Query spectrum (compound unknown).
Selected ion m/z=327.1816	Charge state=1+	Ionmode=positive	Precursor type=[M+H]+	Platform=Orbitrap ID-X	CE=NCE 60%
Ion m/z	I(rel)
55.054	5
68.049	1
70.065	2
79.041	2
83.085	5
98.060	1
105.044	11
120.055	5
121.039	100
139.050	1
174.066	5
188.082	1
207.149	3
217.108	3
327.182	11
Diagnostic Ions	70.065 = pyrrolinium (proline/pyrrolidine immonium)
Formula	C18H22N4O2
Groups	amide, pyridine, pyrrolidine
Smiles	O=C(CC1CCCC1)N1CCC(c2nc(-c3ccncc3)no2)C1
Name	2-CYCLOPENTYL-1-{3-[3-(PYRIDIN-4-YL)-1,2,4-OXADIAZOL-5-YL]PYRROLIDIN-1-YL}ETHAN-1-ONE
